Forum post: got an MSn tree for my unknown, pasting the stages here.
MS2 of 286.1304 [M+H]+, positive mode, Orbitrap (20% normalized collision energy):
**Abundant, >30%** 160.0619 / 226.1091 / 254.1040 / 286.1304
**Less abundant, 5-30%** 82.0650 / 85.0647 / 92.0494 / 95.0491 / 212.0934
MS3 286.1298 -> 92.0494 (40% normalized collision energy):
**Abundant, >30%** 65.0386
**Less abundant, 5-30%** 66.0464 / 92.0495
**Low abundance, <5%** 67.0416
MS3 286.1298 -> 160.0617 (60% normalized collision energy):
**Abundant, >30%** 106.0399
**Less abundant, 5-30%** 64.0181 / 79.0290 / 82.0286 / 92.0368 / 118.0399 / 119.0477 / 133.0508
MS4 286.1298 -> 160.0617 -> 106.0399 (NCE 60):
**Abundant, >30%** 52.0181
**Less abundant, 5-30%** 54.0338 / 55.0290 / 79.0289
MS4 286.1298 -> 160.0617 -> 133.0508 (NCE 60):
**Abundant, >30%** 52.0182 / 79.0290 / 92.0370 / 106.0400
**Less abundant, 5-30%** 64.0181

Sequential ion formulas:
C14H16N5O2+ -(C7H10O2)-> C7H6N5+ -(C2H2N2)-> C5H4N3+
C14H16N5O2+ -(C7H10O2)-> C7H6N5+ -(CHN)-> C6H5N4+
{"formula": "C14H15N5O2", "smiles": "c1cc(-c2noc(CC3(COC)CC3)n2)c2ncnn2c1"}
